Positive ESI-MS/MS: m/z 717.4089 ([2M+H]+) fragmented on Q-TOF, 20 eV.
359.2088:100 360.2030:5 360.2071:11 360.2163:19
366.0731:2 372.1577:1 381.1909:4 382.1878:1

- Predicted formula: C19H26N4O3
- Determine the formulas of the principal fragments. 359.2088 C19H27N4O3+
